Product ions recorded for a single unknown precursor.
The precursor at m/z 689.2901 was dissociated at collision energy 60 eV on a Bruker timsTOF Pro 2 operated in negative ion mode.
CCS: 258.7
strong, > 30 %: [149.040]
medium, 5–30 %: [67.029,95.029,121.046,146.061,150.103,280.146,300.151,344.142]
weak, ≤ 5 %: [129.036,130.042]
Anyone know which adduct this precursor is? [2M-H]-
Deduce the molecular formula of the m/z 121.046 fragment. C8H6F-
Composition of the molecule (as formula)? C18H20FN3O3
What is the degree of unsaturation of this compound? 10
Groups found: carboxylic acid, amide, benzene ring, piperidine, pyrazole, aryl fluoride
Connectivity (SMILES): O=C(O)c1cnn(C2CCN(C(=O)CCc3ccccc3F)CC2)c1
